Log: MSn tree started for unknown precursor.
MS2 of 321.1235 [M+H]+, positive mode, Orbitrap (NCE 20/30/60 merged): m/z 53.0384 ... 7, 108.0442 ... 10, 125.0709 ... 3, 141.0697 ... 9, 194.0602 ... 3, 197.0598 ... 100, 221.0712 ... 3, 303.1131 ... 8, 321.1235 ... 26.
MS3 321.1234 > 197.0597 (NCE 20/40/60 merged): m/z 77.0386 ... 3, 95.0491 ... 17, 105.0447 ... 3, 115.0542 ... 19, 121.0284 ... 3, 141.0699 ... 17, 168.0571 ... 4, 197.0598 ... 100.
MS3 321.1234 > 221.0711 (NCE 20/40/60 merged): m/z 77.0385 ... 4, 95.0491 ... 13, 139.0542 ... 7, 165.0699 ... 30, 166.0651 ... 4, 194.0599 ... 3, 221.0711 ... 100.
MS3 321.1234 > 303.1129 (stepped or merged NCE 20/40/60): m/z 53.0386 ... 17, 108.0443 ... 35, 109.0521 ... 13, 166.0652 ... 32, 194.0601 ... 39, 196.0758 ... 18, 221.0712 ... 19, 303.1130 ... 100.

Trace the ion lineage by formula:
C19H17N2O3+ -(C6H8N2O)-> C13H9O2+
C19H17N2O3+ -(C5H8O2)-> C14H9N2O+
C19H17N2O3+ -(H2O)-> C19H15N2O2+
1. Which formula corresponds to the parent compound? C19H16N2O3
2. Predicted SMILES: Cc1ccc(C=NNC(=O)c2ccccc2Oc2ccccc2)o1
